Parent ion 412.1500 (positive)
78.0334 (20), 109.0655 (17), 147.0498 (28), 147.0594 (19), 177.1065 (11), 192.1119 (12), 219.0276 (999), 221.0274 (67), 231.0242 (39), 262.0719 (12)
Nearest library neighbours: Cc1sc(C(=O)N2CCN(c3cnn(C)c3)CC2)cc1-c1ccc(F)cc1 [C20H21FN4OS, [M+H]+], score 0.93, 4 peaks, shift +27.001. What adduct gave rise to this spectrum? [M+H]+. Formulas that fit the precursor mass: C12H23F2N9OS2 (-1.9 ppm), C22H22FN3O2S (+2.5 ppm), C20H24F2NO4P (+3.9 ppm); 158 CHNOPSFCl formulas within 10 ppm. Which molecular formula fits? C22H22FN3O2S. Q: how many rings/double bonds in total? 13. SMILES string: COc1ccnc(N2CCN(C(=O)c3cc(C)c(-c4ccc(F)cc4)s3)CC2)c1. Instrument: Bruker timsTOF Pro 2. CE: 40 eV. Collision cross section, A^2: 197.6.
